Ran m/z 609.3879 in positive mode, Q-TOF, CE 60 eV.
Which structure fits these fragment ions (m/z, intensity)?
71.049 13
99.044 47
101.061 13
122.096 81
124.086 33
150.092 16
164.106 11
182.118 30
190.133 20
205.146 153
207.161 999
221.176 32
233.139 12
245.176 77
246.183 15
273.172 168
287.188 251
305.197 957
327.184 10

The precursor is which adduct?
[2M+H]+
Candidate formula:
C16H24N4O2
Assign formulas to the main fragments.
305.197 C16H25N4O2+; 287.188 C16H23N4O+; 273.172 C15H21N4O+; 207.161 C11H19N4+; 205.146 C11H17N4+
Output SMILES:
C1CC(c2nnc3n2CCCC3)CCN1C(=O)C1CC1OC
